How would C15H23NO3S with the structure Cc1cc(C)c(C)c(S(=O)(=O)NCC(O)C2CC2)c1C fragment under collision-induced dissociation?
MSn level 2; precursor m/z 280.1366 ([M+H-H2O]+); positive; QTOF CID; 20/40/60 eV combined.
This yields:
(133.1014 100)
(105.0700 20)
(91.0541 13)
(117.0698 11)
(118.0772 8)
(115.0544 7)
(82.0649 7)
(77.0383 6)
(79.0539 5)
(280.1374 4)
(103.0543 4)
(131.0857 3)
CCS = 159.9
